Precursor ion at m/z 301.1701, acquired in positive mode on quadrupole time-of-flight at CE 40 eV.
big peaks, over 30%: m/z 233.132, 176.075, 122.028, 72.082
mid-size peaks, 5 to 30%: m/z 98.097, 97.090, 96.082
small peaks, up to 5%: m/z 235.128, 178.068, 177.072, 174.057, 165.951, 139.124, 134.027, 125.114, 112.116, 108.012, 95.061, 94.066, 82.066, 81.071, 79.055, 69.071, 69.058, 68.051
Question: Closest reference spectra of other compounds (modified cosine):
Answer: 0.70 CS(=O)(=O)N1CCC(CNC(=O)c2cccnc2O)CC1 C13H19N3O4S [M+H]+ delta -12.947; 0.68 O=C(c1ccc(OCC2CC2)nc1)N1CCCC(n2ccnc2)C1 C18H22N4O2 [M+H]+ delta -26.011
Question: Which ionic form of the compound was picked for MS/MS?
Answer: [M+H]+
Question: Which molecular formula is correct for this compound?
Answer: C13H24N4O2S
Question: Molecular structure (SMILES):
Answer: CN(CCn1cccn1)CC1CCCN(S(C)(=O)=O)C1
